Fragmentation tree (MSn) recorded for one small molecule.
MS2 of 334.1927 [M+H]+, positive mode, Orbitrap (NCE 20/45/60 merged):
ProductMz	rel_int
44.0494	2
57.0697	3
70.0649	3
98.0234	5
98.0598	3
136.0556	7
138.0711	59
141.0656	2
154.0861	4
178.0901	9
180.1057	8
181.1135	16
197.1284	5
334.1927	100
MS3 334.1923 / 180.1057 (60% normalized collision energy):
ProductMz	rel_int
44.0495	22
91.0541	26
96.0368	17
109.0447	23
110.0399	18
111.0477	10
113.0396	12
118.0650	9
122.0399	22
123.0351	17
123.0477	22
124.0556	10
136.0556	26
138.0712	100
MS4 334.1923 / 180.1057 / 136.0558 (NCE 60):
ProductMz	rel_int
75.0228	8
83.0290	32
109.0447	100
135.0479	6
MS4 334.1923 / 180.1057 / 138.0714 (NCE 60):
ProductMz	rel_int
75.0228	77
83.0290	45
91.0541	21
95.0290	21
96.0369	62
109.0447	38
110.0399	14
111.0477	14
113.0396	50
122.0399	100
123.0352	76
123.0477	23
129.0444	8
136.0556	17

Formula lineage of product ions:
C18H25FN3O2+, minus C8H12NO2 gives C10H13FN2+, minus C2H6N gives C8H7FN+
C18H25FN3O2+, minus C8H12NO2 gives C10H13FN2+, minus C2H4N gives C8H9FN+
{"formula": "C18H24FN3O2", "smiles": "CC(C)CN1C(=O)CC(N2CCN(c3ccc(F)cc3)CC2)C1=O"}
